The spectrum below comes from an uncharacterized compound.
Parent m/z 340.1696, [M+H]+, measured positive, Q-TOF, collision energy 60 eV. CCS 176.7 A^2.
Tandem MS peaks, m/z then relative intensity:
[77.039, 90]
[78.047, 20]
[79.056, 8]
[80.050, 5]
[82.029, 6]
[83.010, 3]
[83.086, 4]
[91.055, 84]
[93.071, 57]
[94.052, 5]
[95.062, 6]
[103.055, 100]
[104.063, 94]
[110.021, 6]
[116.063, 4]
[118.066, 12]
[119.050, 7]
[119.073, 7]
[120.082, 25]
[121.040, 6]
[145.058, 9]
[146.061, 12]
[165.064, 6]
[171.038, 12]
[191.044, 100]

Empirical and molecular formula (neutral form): C16H25N3O3S. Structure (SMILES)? CNS(=O)(=O)Cc1ccc(CNC(=O)NC2CCCCC2)cc1.
